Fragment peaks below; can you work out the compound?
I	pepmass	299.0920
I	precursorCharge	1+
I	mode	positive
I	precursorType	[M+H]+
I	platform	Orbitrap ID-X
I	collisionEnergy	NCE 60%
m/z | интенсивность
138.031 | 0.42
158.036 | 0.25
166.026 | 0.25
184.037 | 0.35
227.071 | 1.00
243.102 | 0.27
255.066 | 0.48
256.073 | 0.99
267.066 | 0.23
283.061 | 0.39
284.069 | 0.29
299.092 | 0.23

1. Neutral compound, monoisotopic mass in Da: 298.0841
2. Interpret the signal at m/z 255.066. C15H11O4+
3. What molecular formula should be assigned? C17H14O5
4. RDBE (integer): 11
5. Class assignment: Isoflavonoids
6. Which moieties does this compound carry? phenol, methoxy, benzene ring
7. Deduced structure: c1c(OC)cc(O)c2c(=O)c(-c3ccc(OC)cc3)coc12
